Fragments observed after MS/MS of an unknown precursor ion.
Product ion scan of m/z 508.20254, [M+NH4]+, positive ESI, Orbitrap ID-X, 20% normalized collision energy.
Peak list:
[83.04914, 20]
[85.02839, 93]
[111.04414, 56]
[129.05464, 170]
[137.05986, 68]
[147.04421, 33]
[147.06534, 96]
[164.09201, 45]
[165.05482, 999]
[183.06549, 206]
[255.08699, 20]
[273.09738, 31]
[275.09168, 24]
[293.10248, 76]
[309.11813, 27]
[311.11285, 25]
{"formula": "C21H30O13", "groups": "ketone, alcohol, glycoside", "smiles": "CC1=CC(=O)C2(OC3OC(C)C(O)C(O)C3O)C=COC(OC3OC(CO)C(O)C(O)C3O)C12", "name": "Teucardoside", "main_genus": "Teucrium"}
